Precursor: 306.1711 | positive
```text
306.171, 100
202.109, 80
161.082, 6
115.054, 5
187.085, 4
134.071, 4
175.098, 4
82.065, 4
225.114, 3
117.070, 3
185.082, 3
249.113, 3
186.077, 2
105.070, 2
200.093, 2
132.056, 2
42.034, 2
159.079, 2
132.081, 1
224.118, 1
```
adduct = [M+H]+
formula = C18H19N5
fragments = 202.109 C10H12N5+, 187.085 C9H9N5+, 175.098 C9H11N4+, 161.082 C8H9N4+, 134.071 C7H8N3+, 117.070 C9H9+, 115.054 C9H7+
smiles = Cc1cc(C)n(-c2nccnc2N2CCc3ccccc3C2)n1
instrument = Orbitrap ID-X
collision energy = merged NCE 20/45/60
